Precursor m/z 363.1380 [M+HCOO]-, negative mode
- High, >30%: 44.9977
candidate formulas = C17H22N2O2S (-1.3 ppm), C11H25Cl2FN4O (+2.7 ppm), C12H25F3N2S2 (-4.2 ppm); 24 CHNOPSFCl formulas within 5 ppm
formula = C17H22N2O2S
smiles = O=C(NCCC(CCO)c1cccs1)NCc1ccccc1
instrument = Orbitrap ID-X
collision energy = 60% (normalized)
